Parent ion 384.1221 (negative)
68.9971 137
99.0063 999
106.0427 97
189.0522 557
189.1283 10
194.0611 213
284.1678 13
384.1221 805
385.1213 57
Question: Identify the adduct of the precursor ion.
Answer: [M-H]-
Question: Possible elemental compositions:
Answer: C22H18F3NO2 (+1.1 ppm), C15H21FN5O4P (-5.6 ppm), C22H24ClNOS (+6.9 ppm), C10H24F4N5O2PS (-8.0 ppm), C13H22ClF2N5O4 (-9.0 ppm); 116 CHNOPSFCl formulas within 10 ppm
Question: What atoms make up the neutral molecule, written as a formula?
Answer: C22H18F3NO2
Question: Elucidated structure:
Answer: O=C(Nc1ccccc1-c1ccccc1)c1ccc(COCC(F)(F)F)cc1
Question: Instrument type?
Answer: Bruker timsTOF Pro 2
Question: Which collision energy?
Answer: 40 eV
Question: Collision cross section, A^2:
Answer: 194.1
